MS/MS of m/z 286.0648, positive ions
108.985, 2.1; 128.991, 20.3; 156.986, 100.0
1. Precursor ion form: [M+H]+
2. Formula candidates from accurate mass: C14H8F5N (-0.6 ppm), C9H14F2NO5P (-0.8 ppm), C13H13ClFNO3 (+2.5 ppm); 42 CHNOPSFCl formulas within 10 ppm
3. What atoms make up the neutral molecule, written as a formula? C13H13ClFNO3
4. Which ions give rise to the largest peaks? 156.986 C7H3ClFO+; 128.991 C6H3ClF+
5. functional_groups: carboxylic acid, amide, benzene ring, pyrrolidine, aryl fluoride, aryl chloride
6. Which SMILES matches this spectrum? CC1(C(=O)O)CCN(C(=O)c2cc(Cl)ccc2F)C1
7. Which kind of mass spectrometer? Bruker timsTOF Pro 2
8. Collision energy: 40 eV
9. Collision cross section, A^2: 160.0
